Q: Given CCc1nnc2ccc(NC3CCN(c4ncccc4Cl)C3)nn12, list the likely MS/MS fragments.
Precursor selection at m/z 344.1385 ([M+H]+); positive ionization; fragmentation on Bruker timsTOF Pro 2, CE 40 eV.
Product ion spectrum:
Big peaks: m/z 141.022 [C6H6ClN2+], 164.094, 181.054 [C9H10ClN2+], 344.139 [C16H19ClN7+]
Mid-size peaks: m/z 149.083 [C7H9N4+], 166.030 [C8H7ClN2+], 179.038 [C9H8ClN2+], 216.125
Collision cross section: 182.7
